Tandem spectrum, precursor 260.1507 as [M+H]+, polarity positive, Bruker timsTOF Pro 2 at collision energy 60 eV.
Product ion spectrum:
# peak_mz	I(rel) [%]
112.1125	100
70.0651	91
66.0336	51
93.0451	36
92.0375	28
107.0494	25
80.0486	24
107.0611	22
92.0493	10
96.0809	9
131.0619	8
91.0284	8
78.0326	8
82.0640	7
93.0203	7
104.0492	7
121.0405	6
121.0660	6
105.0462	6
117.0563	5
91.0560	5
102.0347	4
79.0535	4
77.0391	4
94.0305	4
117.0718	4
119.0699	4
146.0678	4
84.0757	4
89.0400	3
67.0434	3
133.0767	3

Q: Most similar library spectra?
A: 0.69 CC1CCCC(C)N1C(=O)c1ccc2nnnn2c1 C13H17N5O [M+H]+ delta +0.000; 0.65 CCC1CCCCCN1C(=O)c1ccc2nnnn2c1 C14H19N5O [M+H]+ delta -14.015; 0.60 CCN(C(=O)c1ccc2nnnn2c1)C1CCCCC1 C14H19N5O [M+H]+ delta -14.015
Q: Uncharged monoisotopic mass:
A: 259.1433
Q: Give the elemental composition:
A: C13H17N5O
Q: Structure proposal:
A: CC1CCN(C(=O)c2ccc3nnnn3c2)C(C)C1
